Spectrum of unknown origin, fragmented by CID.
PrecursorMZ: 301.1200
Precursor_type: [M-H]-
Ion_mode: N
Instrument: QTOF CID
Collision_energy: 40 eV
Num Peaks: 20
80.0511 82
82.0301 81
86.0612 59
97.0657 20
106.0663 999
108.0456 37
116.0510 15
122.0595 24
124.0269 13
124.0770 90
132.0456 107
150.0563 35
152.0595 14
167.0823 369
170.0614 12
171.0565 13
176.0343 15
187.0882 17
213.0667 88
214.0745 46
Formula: C16H18N2O4
Groups: carboxylic acid; amide; benzene ring
Smiles: c1(C(C)C)nc(C(=O)Nc2cc(C(=O)O)ccc2C)c(C)o1
